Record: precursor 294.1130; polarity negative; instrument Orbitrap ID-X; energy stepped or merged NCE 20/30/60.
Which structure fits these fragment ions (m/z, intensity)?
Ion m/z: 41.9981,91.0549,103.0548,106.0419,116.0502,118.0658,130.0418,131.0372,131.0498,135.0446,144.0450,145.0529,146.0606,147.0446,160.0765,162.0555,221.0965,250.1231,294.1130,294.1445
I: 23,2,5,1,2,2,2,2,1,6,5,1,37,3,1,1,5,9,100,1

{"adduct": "[M-H]-", "candidate_formulas": "C10H21N3O5S (+0.3 ppm), C18H17NO3 (-1.9 ppm), C9H19FN5O3P (-2.3 ppm), C11H14FN7O2 (+3.3 ppm); 16 CHNOPSFCl formulas within 5 ppm", "formula": "C18H17NO3", "precursor_ion": "C18H16NO3-", "smiles": "O=C(O)c1ccc(CCNC(=O)C2Cc3ccccc32)cc1"}
